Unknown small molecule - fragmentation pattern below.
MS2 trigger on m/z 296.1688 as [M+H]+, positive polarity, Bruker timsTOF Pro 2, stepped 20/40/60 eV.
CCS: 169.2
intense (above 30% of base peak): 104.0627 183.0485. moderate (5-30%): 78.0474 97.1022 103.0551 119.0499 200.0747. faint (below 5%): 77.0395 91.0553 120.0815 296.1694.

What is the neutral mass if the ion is [M+H]+? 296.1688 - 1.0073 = 295.1615 Da.
14 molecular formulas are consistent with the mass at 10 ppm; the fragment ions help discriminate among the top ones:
C14H19F2N5 +2.3 ppm, 100%
C16H25NO2S +3.1 ppm, 100%
C9H22FN7OS +8.4 ppm, 88%
Both C16H25NO2S and C14H19F2N5 annotate the same product ions, yet the formula is C16H25NO2S (+3.1 ppm, RDBE 5).
Taking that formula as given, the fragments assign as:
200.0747 C9H14NO2S+, loss of C7H12
183.0485 C9H11O2S+, loss of C7H15N
104.0627 C8H8+, loss of C8H18NO2S
103.0551 C8H7+, loss of C8H19NO2S
97.1022 C7H13+, loss of C9H13NO2S
78.0474 C6H6+, loss of C10H20NO2S
It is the C16H25NO2S compound drawn as CCC(NCc1cccc(CS(C)(=O)=O)c1)C1CCC1.
